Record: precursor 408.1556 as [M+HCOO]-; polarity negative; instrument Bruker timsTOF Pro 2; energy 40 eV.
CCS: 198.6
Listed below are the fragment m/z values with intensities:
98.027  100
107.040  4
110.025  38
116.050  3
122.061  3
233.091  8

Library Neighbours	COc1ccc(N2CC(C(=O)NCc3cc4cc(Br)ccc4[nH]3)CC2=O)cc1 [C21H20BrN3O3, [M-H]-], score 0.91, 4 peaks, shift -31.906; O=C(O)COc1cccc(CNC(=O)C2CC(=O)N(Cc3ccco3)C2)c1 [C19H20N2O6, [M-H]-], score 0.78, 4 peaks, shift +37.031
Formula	C21H21N3O3
Smiles	COc1ccccc1N1CC(C(=O)NCc2cc3ccccc3[nH]2)CC1=O
